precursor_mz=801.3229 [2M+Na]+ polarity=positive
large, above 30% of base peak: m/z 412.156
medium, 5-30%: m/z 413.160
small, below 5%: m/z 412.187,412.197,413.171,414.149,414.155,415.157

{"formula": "C21H25ClFN3O", "rdbe": "10", "instrument": "Bruker timsTOF Pro 2", "collision_energy": "20 eV", "ccs": "267.6"}
